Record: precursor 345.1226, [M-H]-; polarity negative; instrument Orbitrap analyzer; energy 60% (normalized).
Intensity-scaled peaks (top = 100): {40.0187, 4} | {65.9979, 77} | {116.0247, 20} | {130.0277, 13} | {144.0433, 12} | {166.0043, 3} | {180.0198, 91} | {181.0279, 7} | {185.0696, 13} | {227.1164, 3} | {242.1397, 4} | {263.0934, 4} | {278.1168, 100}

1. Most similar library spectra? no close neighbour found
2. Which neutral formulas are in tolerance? C9H15F5N8O (+2.8 ppm), C18H28Cl2S (+2.9 ppm), C16H19ClN6O (-2.9 ppm), C19H20F2N2S (-4.8 ppm); 43 CHNOPSFCl formulas within 5 ppm
3. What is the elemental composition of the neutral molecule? C16H19ClN6O
4. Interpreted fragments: 278.1168 C13H17ClN5-, 242.1397 C13H16N5-, 185.0696 C9H7N5-, 181.0279 C7H6ClN4-, 144.0433 C7H4N4-, 130.0277 C6H2N4-, 116.0247 C6H2N3-, 65.9979 C3NO-
5. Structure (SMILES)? CC1CCN(C(=O)CC#N)CC1N(C)c1nc(Cl)nc2[nH]ccc12
